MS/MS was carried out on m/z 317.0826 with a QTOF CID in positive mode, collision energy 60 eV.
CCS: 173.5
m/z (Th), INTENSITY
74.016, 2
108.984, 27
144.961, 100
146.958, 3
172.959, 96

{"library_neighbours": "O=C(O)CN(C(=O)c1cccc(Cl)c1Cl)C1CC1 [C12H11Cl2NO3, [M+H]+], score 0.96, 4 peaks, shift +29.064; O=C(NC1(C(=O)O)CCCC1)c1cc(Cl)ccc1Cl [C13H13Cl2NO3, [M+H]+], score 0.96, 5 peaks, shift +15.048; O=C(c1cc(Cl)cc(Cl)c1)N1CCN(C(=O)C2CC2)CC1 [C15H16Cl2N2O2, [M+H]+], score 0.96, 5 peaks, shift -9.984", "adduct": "[M+H]+", "formula": "C14H18Cl2N2O2", "precursor_ion": "C14H19Cl2N2O2+", "groups": "amide; alcohol; tertiary amine; benzene ring; piperazine; aryl chloride", "smiles": "CC(O)CN1CCN(C(=O)c2ccc(Cl)cc2Cl)CC1"}
